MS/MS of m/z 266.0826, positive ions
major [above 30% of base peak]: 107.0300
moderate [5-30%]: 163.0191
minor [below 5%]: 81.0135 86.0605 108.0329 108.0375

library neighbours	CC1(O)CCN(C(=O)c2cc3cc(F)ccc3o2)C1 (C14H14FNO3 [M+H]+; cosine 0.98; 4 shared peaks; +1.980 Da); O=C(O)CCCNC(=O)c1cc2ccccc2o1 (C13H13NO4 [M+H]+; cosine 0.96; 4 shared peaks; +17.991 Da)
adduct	[M+H]+
formula	C13H12FNO4
fragments	163.0191 C9H4FO2+; 107.0300 C7H4F+; 86.0605 C4H8NO+
groups	ester, amide, benzene ring, furan, aryl fluoride
smiles	CNC(=O)CCOC(=O)c1cc2cc(F)ccc2o1
instrument	Bruker timsTOF Pro 2
collision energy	60 eV
ccs	159.8
